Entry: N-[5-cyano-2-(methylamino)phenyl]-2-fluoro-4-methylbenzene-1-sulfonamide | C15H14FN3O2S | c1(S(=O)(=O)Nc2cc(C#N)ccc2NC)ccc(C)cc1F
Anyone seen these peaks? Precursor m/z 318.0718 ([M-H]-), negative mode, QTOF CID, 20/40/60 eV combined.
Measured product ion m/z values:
    89.0402 (31)
    109.0461 (100)
    173.0076 (89)
    219.0809 (4)
    283.0425 (4)
    298.0665 (25)
    318.0718 (96)
